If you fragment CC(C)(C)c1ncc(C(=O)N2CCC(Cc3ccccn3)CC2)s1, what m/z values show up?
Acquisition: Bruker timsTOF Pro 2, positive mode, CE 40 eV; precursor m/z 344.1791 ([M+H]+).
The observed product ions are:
mz         Relative
83.991     21
140.053    68
160.113    5
168.048    100
203.118    5
344.179    4
